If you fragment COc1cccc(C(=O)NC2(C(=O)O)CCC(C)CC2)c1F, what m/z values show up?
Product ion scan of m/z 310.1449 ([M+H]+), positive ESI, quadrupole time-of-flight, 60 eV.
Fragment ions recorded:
strong (>30%): 77.0387 95.0296 110.0167 125.0401 153.0358
medium (5-30%): 75.0235 95.0861 97.0454
